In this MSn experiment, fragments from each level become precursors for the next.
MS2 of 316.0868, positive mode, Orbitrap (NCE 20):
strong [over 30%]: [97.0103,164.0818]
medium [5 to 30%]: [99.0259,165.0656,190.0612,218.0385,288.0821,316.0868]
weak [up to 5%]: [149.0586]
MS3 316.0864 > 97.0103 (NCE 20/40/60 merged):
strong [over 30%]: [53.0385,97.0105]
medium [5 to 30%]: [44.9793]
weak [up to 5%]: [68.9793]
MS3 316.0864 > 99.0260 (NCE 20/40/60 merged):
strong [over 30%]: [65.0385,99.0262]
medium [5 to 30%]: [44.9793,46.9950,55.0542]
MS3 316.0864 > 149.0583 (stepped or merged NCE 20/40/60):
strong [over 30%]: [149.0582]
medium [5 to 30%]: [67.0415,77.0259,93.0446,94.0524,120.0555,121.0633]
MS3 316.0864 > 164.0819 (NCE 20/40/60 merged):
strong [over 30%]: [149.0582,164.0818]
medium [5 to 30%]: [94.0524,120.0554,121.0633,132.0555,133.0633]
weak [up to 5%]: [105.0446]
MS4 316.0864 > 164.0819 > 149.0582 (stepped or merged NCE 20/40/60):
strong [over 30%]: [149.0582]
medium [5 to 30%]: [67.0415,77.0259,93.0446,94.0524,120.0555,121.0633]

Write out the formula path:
C14H14N5O2S+ -(C9H9N5O2)-> C5H5S+
C14H14N5O2S+ -(C9H7N5O2)-> C5H7S+
1. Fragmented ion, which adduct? [M+H]+
2. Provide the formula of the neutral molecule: C14H13N5O2S
3. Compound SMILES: COc1cc(NC(=O)Cc2cccs2)cc(-n2cnnn2)c1
